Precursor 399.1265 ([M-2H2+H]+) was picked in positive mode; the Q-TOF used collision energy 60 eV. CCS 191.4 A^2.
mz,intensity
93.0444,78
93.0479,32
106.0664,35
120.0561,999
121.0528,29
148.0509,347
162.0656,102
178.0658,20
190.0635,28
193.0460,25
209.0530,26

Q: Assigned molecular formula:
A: C20H20F2N4O3
Q: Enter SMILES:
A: c1cc2c(cc1OC(F)F)CCCC2NC(=O)c1nc(-c2cnn(C)c2)oc1C
